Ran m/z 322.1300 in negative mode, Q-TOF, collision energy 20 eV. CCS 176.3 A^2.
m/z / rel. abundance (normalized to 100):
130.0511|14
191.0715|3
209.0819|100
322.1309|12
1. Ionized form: [M-H]-
2. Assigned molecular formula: C16H21NO6
3. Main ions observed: 130.0511 C5H8NO3-
4. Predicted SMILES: COc1ccc(CCC(=O)N2CCOCC2C(=O)O)cc1OC
